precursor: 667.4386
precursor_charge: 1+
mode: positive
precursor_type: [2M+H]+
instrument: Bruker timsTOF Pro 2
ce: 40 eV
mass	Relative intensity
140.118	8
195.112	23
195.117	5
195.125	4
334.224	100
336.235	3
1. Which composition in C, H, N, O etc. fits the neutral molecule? C17H27N5O2
2. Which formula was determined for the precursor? C34H55N10O4+
3. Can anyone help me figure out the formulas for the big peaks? 334.224 C17H28N5O2+, 195.112 C10H15N2O2+, 140.118 C7H14N3+
4. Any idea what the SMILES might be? CC(C)(C)c1cc(NC(=O)CCCc2nc(C(C)(C)C)no2)[nH]n1
5. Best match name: 4-(3-tert-butyl-1,2,4-oxadiazol-5-yl)-N-(3-tert-butyl-1H-pyrazol-5-yl)butanamide
